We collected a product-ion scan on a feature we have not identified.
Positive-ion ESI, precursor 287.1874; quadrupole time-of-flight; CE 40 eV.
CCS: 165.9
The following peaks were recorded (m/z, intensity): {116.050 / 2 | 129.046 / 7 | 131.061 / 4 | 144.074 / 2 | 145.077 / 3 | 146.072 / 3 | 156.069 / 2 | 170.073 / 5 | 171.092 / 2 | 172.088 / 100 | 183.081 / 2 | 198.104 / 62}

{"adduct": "[M+H]+", "formula": "C16H22N4O", "smiles": "c1(N2CCN(CC(O)CC)CC2)nncc2ccccc12", "name": "1-[4-(phthalazin-1-yl)piperazin-1-yl]butan-2-ol"}
